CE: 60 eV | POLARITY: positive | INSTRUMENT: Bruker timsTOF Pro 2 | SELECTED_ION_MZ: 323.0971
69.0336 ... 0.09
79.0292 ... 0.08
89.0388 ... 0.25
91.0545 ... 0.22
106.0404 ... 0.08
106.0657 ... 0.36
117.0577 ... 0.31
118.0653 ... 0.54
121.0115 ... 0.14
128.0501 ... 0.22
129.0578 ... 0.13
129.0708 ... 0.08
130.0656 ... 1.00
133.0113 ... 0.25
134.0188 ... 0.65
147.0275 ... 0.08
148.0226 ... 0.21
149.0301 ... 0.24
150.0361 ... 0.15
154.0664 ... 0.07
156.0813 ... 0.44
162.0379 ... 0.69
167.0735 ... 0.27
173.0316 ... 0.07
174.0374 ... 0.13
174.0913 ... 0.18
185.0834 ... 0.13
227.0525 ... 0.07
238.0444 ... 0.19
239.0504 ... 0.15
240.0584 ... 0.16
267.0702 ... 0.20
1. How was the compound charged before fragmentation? [M+H]+
2. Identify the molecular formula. C17H14N4OS
3. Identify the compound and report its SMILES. O=C1CCCN1c1cccc(-c2csc(-c3cnccn3)n2)c1
